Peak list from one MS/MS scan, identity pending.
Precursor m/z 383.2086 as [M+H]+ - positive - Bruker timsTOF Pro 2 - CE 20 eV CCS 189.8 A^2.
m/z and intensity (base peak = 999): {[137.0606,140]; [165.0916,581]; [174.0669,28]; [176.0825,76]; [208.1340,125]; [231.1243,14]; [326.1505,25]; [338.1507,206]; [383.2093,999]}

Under [M+H]+, neutral M equals 383.2086 - 1.0073 = 382.2013 Da.
Within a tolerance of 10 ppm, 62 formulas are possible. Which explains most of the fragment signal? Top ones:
C14H26N10OS +0.4 ppm, 100%
C18H27FN4O4 -0.8 ppm, 100%
C19H31N2O4P -2.1 ppm, 100%
C21H26N4O3 +2.2 ppm, 100%
C20H31ClN2O3 -2.6 ppm, 100%
Tied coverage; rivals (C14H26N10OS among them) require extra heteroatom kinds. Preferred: C21H26N4O3, +2.2 ppm, RDBE 11.
Taking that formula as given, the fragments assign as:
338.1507 C19H20N3O3+, loss of dimethylamine or ethylamine (C2H7N)
208.1340 C12H18NO2+, loss of C9H9N3O
176.0825 C9H10N3O+, loss of C12H17NO2
165.0916 C10H13O2+, loss of C11H14N4O
137.0606 C8H9O2+, loss of C13H18N4O
For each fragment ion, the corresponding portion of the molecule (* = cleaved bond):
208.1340 *N(CC)Cc1ccc(OCC)c(OC)c1
176.0825 *C(=O)c1cnc2cc(C)nn2c1C
165.0916 *Cc1ccc(OCC)c(OC)c1
The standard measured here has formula C21H26N4O3 and structure CCOc1ccc(CN(CC)C(=O)c2cnc3cc(C)nn3c2C)cc1OC.
